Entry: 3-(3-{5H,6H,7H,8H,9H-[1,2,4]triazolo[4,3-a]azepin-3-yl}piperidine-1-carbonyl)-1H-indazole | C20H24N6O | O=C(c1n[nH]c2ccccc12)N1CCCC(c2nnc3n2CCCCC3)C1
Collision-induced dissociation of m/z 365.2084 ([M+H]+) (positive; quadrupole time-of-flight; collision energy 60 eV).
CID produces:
**INTERMEDIATE [5-30%]** 136.087,221.176,152.119,90.034,117.045,204.150,148.087,150.103,149.095
**DOMINANT [30-100%]** 145.040,192.150,164.119
